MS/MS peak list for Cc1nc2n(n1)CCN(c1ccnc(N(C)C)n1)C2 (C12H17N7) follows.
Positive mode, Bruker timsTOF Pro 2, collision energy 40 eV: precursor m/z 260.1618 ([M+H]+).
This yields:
260.1625 14 C12H18N7+
191.1298 7
177.1139 28 C9H13N4+
165.1141 53 C8H13N4+
163.0984 13 C8H11N4+
151.0982 76 C7H11N4+
149.0831 8 C7H9N4+
136.0868 9 C7H10N3+
122.0717 100 C6H8N3+
120.0560 6 C6H6N3+
96.0567 11 C4H6N3+
95.0611 16 C5H7N2+
